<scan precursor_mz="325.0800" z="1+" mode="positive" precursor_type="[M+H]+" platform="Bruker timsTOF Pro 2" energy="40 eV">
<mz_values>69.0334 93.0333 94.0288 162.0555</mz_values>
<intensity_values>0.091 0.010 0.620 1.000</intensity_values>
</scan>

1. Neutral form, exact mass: 324.0722
2. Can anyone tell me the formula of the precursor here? C15H12F3N2O3+
3. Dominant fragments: 162.0555 C9H8NO2+, 94.0288 C5H4NO+, 69.0334 C4H5O+
4. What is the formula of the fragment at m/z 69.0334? C4H5O+
5. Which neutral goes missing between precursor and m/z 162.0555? C6H4F3NO
6. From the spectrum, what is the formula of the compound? C15H11F3N2O3
7. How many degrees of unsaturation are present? 10
8. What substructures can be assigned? pyridine, furan, trifluoromethyl
9. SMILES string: Cc1oc(-c2ccco2)nc1Cn1cccc(C(F)(F)F)c1=O
